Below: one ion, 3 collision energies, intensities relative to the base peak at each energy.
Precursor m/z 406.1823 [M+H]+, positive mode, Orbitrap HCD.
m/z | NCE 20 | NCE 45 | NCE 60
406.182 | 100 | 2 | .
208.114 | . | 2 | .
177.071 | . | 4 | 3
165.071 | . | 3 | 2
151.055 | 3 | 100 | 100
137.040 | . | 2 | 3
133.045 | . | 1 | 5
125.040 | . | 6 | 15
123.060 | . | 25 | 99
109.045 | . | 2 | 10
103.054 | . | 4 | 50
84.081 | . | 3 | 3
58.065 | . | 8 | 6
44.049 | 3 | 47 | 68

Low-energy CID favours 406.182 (C22H26F2NO4+), whereas high-energy CID favours 151.055 (C9H8FO+).
Formula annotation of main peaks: 151.055 C9H8FO+, 125.040 C7H6FO+, 123.060 C8H8F+, 109.045 C7H6F+, 103.054 C8H7+, 44.049 C2H6N+. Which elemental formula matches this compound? C22H25F2NO4. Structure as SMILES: OC(CNCC(O)C1CCc2cc(F)ccc2O1)C1CCc2cc(F)ccc2O1. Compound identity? Levonebivolol.
